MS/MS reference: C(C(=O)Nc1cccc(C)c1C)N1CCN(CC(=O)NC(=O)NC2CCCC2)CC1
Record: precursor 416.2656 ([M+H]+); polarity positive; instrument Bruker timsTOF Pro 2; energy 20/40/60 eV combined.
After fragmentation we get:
(83.061,2.8) C4H7N2+
(97.076,7.6) C5H9N2+
(98.084,54.8) C5H10N2+
(111.092,28.6) C6H11N2+
(154.098,8.7) C7H12N3O+
(156.114,7.6) C7H14N3O+
(160.076,2.9) C10H10NO+
(182.093,61.4) C8H12N3O2+
(260.176,5.5) C15H22N3O+
(305.198,3.4) C16H25N4O2+
(331.178,100.0) C17H23N4O3+
(416.266,4.1) C22H34N5O3+
Collision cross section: 217.9
